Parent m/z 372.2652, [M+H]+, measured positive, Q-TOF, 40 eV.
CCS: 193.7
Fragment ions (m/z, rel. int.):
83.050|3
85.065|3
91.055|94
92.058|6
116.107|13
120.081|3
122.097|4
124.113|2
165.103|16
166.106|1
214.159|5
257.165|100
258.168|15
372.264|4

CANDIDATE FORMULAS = C14H35ClFN7O (+1.0 ppm), C13H35FN7O2P (+1.4 ppm), C22H33N3O2 (+1.7 ppm); 23 CHNOPSFCl formulas within 10 ppm
FORMULA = C22H33N3O2
FRAGMENTS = 257.165 C16H21N2O+; 165.103 C9H13N2O+; 91.055 C7H7+
SMILES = CN(C(=O)NC1CCC2CN(Cc3ccccc3)CC2C1)C1CCOCC1
